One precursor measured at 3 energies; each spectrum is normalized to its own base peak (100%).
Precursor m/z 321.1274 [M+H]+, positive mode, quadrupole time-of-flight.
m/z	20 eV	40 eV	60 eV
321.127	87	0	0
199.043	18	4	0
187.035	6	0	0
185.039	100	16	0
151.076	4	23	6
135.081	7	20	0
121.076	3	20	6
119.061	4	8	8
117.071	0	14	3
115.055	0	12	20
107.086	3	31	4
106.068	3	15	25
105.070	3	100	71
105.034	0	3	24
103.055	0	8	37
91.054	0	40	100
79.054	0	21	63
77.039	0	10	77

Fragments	199.043 C9H11O3S+; 135.081 C9H11O+; 121.076 C7H9N2+; 117.071 C9H9+; 115.055 C9H7+; 107.086 C8H11+; 105.070 C8H9+; 103.055 C8H7+
Formula	C16H20N2O3S
Smiles	COc1ccc(S(=O)(=O)NCCc2ccccn2)c(C)c1C
